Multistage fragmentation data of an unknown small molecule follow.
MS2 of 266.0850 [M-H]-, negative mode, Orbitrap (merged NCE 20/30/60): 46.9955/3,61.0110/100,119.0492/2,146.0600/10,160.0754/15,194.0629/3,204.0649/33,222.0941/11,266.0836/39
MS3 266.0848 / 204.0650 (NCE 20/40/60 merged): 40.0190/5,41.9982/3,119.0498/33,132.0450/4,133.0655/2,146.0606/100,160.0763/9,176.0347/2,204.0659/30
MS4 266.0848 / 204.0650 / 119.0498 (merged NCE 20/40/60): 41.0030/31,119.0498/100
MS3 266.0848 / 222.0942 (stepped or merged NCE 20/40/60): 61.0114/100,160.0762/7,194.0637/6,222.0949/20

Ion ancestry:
C13H16NO3S-, minus CO2 gives C12H16NOS-
{"formula": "C13H17NO3S", "smiles": "CCSCCC(NC(=O)c1ccccc1)C(=O)O"}
